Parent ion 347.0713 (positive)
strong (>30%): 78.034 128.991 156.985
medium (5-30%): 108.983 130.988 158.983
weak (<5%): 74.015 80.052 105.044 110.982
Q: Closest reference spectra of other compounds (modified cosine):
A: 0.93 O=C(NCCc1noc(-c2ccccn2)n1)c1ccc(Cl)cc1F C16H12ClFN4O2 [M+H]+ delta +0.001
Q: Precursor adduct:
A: [M+H]+
Q: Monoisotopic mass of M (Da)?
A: 346.0633
Q: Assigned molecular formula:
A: C16H12ClFN4O2
Q: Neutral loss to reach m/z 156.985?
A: C9H10N4O
Q: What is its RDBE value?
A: 12
Q: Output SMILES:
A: O=C(NCCc1noc(-c2ccccn2)n1)c1cc(Cl)ccc1F
Q: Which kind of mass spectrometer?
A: Bruker timsTOF Pro 2
Q: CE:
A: 60 eV
Q: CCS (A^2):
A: 174.3
